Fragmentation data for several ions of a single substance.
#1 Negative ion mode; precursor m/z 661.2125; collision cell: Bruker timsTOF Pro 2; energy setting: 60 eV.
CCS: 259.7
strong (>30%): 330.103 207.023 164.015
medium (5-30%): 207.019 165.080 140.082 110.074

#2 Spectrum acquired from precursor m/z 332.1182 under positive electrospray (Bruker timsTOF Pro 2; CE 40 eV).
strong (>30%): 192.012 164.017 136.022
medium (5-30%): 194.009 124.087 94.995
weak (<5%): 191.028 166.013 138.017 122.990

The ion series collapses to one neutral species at 331.1099 from 661.2125 as [2M-H]-, 331.1109 from 332.1182 as [M+H]+.
Question: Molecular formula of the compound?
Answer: C15H17N5O2S
Question: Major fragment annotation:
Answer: from the [2M-H]- precursor, 330.103 C15H16N5O2S-, 110.074 C5H8N3-
Question: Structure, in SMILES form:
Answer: Cc1nc(-c2cc(C(=O)NCc3nnc(C(C)C)[nH]3)co2)cs1
